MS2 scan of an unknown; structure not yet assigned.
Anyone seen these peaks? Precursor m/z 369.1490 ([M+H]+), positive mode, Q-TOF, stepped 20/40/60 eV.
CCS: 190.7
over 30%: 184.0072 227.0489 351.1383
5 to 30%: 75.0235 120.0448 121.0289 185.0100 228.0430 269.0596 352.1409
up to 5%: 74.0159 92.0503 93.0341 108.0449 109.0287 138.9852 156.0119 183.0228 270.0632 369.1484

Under [M+H]+, neutral M equals 369.1490 - 1.0073 = 368.1417 Da.
formula_candidates=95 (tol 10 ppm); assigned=C17H24N2O5S; error=+3.1 ppm; rdbe=7
Peak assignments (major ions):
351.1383 C17H23N2O4S+, loss of water (H2O)
269.0596 C11H13N2O4S+, loss of C6H12O
184.0072 C7H6NO3S+, loss of C10H19NO2
138.9852 C6H3O2S+, loss of C11H22N2O3
121.0289 C7H5O2+, loss of C10H20N2O3S
120.0448 C7H6NO+, loss of C10H19NO4S
75.0235 C6H3+, loss of C11H22N2O5S
Substructure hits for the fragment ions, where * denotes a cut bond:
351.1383 *C1CCCCC1C1COCCN1C(=O)c1ccc(S(N)(=O)=O)cc1
269.0596 *C1COCCN1C(=O)c1ccc(S(N)(=O)=O)cc1
184.0072 *C(=O)c1ccc(S(N)(=O)=O)cc1
138.9852 *c1ccc(S(*)(=O)=O)cc1
Confirmed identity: 4-[3-(2-hydroxycyclohexyl)morpholine-4-carbonyl]benzene-1-sulfonamide, C17H24N2O5S, NS(=O)(=O)c1ccc(C(=O)N2CCOCC2C2CCCCC2O)cc1
